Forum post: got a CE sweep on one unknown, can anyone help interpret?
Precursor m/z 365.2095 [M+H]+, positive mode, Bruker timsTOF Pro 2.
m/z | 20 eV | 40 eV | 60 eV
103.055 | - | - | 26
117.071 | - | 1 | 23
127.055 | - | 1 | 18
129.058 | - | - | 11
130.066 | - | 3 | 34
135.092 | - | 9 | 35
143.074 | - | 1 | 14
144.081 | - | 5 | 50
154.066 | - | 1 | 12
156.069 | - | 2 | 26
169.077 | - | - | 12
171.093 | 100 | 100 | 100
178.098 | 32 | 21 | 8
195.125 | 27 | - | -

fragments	195.125 C9H15N4O+; 178.098 C9H12N3O+; 171.093 C11H11N2+; 169.077 C11H9N2+; 156.069 C10H8N2+; 154.066 C11H8N+; 135.092 C8H11N2+; 130.066 C9H8N+
formula	C20H24N6O
smiles	CC(NC(=O)N1CCC(c2ccn[nH]2)CC1)c1ccc(-n2cccn2)cc1
